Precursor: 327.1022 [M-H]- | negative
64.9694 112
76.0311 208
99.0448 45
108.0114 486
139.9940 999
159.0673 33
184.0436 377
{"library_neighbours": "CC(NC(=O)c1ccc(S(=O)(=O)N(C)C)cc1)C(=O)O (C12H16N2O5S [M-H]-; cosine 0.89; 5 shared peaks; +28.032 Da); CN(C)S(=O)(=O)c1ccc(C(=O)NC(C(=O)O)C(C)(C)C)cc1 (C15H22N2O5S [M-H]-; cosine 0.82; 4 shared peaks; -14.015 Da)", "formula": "C14H20N2O5S", "smiles": "C(=O)(O)CC(C)(C)NC(=O)c1ccc(S(=O)(=O)N(C)C)cc1", "name": "3-{[4-(dimethylsulfamoyl)phenyl]formamido}-3-methylbutanoic acid", "instrument": "Bruker timsTOF Pro 2", "collision_energy": "60 eV", "ccs": "182.3"}
